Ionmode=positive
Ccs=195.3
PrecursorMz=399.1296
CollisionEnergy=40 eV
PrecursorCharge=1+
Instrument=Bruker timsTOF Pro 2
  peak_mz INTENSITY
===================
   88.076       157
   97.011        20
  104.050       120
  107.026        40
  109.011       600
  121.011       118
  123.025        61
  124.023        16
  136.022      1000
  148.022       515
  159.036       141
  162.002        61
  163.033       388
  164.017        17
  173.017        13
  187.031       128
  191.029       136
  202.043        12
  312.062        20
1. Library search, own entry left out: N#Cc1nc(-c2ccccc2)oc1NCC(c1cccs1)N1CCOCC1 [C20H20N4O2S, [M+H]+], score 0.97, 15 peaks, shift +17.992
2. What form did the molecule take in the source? [M+H]+
3. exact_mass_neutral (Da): 398.1213
4. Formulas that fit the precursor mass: C20H19FN4O2S (+2.6 ppm), C10H25Cl2FN6O5 (-6.1 ppm), C13H21F6N2O3P (+7.3 ppm), C18H18F4N4S (+8.8 ppm), C20H22F3O3P (-8.9 ppm); 178 CHNOPSFCl formulas within 10 ppm
5. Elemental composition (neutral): C20H19FN4O2S
6. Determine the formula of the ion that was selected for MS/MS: C20H20FN4O2S+
7. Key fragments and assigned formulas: 187.031 C10H4FN2O+, 159.036 C9H4FN2+, 123.025 C7H7S+, 121.011 C7H5S+, 109.011 C6H5S+, 88.076 C4H10NO+
8. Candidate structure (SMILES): N#Cc1nc(-c2ccc(F)cc2)oc1NCC(c1cccs1)N1CCOCC1
